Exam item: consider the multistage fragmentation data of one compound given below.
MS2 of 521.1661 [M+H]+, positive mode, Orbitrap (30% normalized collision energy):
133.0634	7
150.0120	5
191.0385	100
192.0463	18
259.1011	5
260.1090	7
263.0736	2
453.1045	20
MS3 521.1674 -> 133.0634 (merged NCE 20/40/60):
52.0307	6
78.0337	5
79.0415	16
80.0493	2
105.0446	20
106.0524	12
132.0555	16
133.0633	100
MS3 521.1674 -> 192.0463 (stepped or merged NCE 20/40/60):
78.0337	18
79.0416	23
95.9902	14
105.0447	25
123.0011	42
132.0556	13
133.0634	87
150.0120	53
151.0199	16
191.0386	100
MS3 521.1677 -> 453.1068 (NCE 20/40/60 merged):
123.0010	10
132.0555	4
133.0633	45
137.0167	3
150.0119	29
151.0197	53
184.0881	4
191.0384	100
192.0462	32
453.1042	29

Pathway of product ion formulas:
C27H29N4O3S2+ -(C19H21O3S)-> C8H8N4S+
C27H29N4O3S2+ -(C5H8)-> C22H21N4O3S2+
1. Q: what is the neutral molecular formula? C27H28N4O3S2
2. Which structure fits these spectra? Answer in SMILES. Cc1cc(OCc2nnc(SC3CCCC3)n2-c2cccnc2)ccc1-c1ccc(S(C)(=O)=O)cc1
